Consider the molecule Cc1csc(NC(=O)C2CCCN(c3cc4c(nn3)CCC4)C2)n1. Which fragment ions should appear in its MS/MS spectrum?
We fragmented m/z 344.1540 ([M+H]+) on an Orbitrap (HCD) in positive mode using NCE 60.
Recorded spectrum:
(42.0336, 7) (53.0383, 7) (67.0538, 19) (94.0646, 21) (137.0705, 86) (202.1336, 26) (212.1179, 9) (230.1288, 100)
